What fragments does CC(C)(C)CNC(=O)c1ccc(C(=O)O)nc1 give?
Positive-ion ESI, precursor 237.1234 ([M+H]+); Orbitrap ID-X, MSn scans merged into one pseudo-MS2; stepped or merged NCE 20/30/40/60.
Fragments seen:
data = [
    (41.038,0.07,"C3H5+"),
    (43.054,0.12,"C3H7+"),
    (44.013,0.07,"CH2NO+"),
    (53.002,0.05),
    (55.018,0.11),
    (71.085,0.25,"C5H11+"),
    (78.034,0.14,"C5H4N+"),
    (86.096,0.11,"C5H12N+"),
    (95.036,0.17,"C5H5NO+"),
    (96.044,0.26,"C5H6NO+"),
    (106.029,0.05,"C6H4NO+"),
    (122.023,0.07,"C6H4NO2+"),
    (124.039,0.24,"C6H6NO2+"),
    (139.050,0.44,"C6H7N2O2+"),
    (209.128,1.00,"C11H17N2O2+"),
    (237.123,0.53,"C12H17N2O3+")
]
